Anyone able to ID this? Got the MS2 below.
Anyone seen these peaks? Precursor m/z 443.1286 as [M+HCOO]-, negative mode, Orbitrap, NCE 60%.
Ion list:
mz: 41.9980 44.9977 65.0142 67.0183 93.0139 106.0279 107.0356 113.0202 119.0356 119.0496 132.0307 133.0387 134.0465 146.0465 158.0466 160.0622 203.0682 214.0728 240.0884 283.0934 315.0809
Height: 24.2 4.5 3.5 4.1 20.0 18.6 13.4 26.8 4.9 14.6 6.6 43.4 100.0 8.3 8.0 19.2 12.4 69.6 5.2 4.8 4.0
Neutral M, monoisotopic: 398.1303
Assign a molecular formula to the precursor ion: C20H17F2N6O4-
Label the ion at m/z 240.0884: C12H10N5O-
How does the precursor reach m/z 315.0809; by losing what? C6H8O3
What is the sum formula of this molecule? C19H16F2N6O2
What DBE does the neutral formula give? 14
Any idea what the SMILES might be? O=C(NCCn1ncc2c(NCc3ccco3)ncnc21)c1ccc(F)cc1F
